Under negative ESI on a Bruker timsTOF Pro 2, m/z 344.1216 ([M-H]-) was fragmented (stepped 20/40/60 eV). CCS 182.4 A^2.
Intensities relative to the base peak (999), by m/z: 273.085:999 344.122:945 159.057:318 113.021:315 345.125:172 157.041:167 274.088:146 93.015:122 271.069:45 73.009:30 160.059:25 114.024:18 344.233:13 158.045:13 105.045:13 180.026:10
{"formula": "C18H17F2N3O2", "smiles": "CCNC(=O)N1CCc2ccc(NC(=O)c3ccc(F)c(F)c3)cc21", "name": "6-(3,4-difluorobenzamido)-N-ethyl-2,3-dihydro-1H-indole-1-carboxamide"}
